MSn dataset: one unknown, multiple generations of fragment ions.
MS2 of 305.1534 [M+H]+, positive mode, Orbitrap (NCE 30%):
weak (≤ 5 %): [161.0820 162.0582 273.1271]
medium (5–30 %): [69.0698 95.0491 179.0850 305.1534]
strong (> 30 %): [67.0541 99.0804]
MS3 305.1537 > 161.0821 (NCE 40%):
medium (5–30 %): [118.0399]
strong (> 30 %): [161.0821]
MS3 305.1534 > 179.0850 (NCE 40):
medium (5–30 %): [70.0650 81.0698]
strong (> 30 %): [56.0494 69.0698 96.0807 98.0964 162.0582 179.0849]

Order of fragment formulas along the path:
C13H25N2O4S+ -(C7H10O2)-> C6H15N2O2S+
Provide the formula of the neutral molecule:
C13H24N2O4S
Can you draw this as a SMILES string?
COCC1(C(=O)N2CC(C)C(CS(N)(=O)=O)C2)CCC1
Known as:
rac-[(3R,4R)-1-[1-(methoxymethyl)cyclobutanecarbonyl]-4-methylpyrrolidin-3-yl]methanesulfonamide
